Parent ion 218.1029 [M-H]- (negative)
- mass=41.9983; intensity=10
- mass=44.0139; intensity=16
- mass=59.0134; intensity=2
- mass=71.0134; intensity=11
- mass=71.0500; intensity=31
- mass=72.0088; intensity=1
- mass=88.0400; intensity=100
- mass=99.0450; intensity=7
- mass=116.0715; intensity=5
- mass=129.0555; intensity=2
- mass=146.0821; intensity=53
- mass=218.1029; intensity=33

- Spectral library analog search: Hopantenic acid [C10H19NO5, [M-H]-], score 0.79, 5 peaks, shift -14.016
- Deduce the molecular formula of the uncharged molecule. C9H17NO5
- Which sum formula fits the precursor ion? C9H16NO5-
- Product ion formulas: 146.0821 C6H12NO3-; 116.0715 C5H10NO2-; 99.0450 C5H7O2-; 88.0400 C3H6NO2-; 71.0500 C4H7O-; 71.0134 C3H3O2-; 44.0139 CH2NO-; 41.9983 CNO-
- Which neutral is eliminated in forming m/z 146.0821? C3H4O2
- What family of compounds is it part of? Alcohols and polyols
- NP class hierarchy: Amino acids and Peptides > Small peptides
- Output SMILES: CC(C)(CO)C(O)C(=O)NCCC(=O)O
- Name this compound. pantothenic acid
- Which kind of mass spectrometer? Orbitrap ID-X, MSn scans merged into one pseudo-MS2
- Energy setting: NCE 20/30/40/60 merged
